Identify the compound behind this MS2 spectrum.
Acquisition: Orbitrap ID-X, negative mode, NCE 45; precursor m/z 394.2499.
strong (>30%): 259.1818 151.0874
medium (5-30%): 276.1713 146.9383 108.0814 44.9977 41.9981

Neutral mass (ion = [M-H]-): 394.2499 + 1.0073 = 395.2572 Da.
We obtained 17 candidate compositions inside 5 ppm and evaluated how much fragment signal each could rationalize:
C24H33N3O2 -0.3 ppm, 97%
C14H31F2N9O2 +0.8 ppm, 97%
C21H34FN3O3 -3.1 ppm, 97%
Rather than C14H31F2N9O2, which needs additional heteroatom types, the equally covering C24H33N3O2 is selected (-0.3 ppm, RDBE 10).
Observed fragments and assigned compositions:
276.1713 C15H22N3O2-, loss of C9H10
259.1818 C16H23N2O-, loss of C8H9NO
151.0874 C8H11N2O-, loss of C16H21NO
108.0814 C7H10N-, loss of C17H22N2O2
41.9981 CNO-, loss of C23H32N2O; cyanate
Portions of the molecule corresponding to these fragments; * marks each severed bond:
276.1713 *NC(=O)CC1CCN(C(=O)c2[nH]c(C)c(C)c2C)CC1
259.1818 *N1CCC(CC(=O)NCc2ccc(CC)cc2)CC1
151.0874 *N(*)C(=O)c1[nH]c(C)c(C)c1C
108.0814 *c1[nH]c(C)c(C)c1C
Everything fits CCc1ccc(CNC(=O)CC2CCN(C(=O)c3[nH]c(C)c(C)c3C)CC2)cc1, a C24H33N3O2 molecule.
